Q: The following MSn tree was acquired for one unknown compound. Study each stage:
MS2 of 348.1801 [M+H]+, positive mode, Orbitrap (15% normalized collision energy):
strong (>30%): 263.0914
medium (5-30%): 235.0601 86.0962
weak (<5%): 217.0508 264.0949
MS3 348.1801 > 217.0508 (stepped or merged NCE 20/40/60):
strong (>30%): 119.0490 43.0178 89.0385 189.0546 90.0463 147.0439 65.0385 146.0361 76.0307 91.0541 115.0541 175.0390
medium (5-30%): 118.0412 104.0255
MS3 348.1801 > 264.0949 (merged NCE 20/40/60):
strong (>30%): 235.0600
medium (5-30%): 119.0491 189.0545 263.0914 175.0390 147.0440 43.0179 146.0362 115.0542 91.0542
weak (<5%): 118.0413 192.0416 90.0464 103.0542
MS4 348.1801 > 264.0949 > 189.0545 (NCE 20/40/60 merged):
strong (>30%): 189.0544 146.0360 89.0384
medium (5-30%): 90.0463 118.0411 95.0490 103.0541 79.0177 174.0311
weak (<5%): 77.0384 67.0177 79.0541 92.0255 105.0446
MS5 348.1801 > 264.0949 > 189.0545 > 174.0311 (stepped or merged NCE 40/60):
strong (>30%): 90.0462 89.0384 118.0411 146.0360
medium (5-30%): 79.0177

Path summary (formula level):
C19H26NO5+ -(C7H17NO)-> C12H9O4+
Anyone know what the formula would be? C19H25NO5. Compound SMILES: c1c(OC)c(O)c2c(C(=O)OCC)c(C)oc2c1CN1CCCCC1.
